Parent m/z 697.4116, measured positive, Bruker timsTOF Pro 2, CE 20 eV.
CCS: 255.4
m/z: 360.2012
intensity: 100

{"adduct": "[2M+Na]+", "formula": "C16H27N5O3"}
